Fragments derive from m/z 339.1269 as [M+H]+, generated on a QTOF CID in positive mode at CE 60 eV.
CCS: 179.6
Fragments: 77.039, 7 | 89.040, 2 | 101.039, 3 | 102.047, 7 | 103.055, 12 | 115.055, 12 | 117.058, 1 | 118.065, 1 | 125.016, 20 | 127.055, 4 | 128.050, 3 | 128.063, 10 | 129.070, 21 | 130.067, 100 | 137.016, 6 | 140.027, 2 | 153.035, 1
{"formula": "C20H19ClN2O", "groups": "amide, benzene ring, indole, aryl chloride", "smiles": "O=C(Cc1c[nH]c2ccccc12)NCC1(c2cccc(Cl)c2)CC1"}
